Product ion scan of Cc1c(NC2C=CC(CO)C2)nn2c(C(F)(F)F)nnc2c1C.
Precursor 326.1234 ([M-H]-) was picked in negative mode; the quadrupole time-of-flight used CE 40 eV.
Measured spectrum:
(145.052 0.11)
(188.044 1.00)
(213.039 0.09)
(214.047 0.41)
(215.054 0.13)
(230.066 0.91)
